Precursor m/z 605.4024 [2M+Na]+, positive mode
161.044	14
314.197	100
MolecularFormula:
C15H25N5O
Major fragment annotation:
161.044 C5H6N4NaO+
Translate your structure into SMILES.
Cc1c(NC(=O)N(CC2CCCCC2)C2CC2)nnn1C
MS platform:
Bruker timsTOF Pro 2
CE:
20/40/60 eV combined
CCS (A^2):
251.2
